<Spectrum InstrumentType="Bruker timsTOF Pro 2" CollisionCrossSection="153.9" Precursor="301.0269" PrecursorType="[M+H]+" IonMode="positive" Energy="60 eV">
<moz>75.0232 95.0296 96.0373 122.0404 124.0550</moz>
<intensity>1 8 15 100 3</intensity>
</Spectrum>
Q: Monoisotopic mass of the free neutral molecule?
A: 300.0192
Q: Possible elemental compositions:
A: C11H12ClF3O2S (-0.8 ppm), C9H8F4N2O3S (+1.5 ppm), C11H9ClF4O3 (+6.6 ppm), C8H6FN6O4P (+8.0 ppm), C7H12ClF3O7 (-9.1 ppm); 75 CHNOPSFCl formulas within 10 ppm
Q: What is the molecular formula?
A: C9H8F4N2O3S
Q: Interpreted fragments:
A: 122.0404 C7H5FN+; 96.0373 C6H5F+; 95.0296 C6H4F+
Q: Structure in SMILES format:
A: NC(=O)CNc1ccc(F)cc1S(=O)(=O)C(F)(F)F
